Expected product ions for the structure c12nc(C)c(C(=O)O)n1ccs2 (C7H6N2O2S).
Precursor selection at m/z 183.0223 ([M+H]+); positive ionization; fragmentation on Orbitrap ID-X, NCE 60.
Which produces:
| m/z | rel. int. | ion |
|---|---|---|
| 95.0599 | 100 |  |
| 139.0320 | 60 | C6H7N2S+ |
| 58.9947 | 35 |  |
| 137.0164 | 21 | C6H5N2S+ |
| 112.0211 | 18 |  |
| 71.9898 | 12 |  |
| 68.0491 | 12 |  |
| 98.0055 | 9 |  |
